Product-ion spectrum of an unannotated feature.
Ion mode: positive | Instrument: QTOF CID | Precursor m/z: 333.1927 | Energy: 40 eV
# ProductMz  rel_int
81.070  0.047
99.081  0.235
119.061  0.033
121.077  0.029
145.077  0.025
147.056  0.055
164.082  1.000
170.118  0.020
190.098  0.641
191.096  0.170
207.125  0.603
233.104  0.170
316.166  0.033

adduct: [M+H]+
formula: C17H24N4O3
smiles: O=C(N)c1ccc(N2CCN(C(=O)C3CCCOC3C)CC2)nc1
